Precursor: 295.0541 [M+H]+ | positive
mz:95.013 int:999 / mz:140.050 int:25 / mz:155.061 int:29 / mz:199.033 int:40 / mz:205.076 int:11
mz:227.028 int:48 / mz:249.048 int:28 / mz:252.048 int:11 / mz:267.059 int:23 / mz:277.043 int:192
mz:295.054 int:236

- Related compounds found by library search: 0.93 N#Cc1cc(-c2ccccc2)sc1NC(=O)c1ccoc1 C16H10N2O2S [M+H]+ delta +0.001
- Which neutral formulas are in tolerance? C16H10N2O2S (+1.8 ppm), C7H16ClFN2O5S (+5.4 ppm), C18H11ClO2 (+7.0 ppm), C8H17ClF2N2OS2 (+10.0 ppm); 65 CHNOPSFCl formulas within 10 ppm
- What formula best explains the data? C16H10N2O2S
- Predicted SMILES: N#Cc1cc(-c2ccccc2)sc1NC(=O)c1ccco1
- Can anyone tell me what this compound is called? N-(3-cyano-5-phenylthiophen-2-yl)furan-2-carboxamide
- Which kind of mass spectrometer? Bruker timsTOF Pro 2
- Which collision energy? 20/40/60 eV combined
- CCS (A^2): 166.6
